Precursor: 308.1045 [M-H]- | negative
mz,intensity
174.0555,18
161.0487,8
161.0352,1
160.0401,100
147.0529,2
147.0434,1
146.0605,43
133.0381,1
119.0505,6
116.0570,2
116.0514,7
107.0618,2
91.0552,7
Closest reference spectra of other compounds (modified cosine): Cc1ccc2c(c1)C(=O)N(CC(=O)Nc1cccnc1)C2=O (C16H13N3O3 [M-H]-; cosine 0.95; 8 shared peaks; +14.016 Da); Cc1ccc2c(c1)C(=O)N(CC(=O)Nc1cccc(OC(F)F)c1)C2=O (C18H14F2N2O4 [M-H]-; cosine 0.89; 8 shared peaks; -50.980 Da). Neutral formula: C17H15N3O3. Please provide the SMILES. Cc1ccc2c(c1)C(=O)N(CC(=O)Nc1cnccc1C)C2=O. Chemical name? 2-(5-methyl-1,3-dioxo-2,3-dihydro-1H-isoindol-2-yl)-N-(4-methylpyridin-3-yl)acetamide. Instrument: Bruker timsTOF Pro 2. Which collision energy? 40 eV. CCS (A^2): 174.8.
